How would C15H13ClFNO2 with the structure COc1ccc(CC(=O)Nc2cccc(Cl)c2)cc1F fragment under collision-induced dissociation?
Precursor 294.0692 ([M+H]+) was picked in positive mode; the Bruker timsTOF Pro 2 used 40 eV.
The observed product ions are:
strong (>30%): 93.0580 139.0562 [C8H8FO+]
medium (5-30%): 128.0271
weak (<5%): 77.0391 [C6H5+] 105.0343
